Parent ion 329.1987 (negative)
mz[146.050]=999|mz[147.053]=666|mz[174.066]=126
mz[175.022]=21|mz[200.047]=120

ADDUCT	[M-H]-
NEUTRAL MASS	330.2056
FORMULA	C18H26N4O2
SMILES	CC1CCN(CC(C)NC(=O)Cc2ccc3[nH]c(=O)[nH]c3c2)CC1
NAME	N-[1-(4-methylpiperidin-1-yl)propan-2-yl]-2-(2-oxo-2,3-dihydro-1H-1,3-benzodiazol-5-yl)acetamide
INSTRUMENT	Bruker timsTOF Pro 2
COLLISION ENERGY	60 eV
CCS	179.1
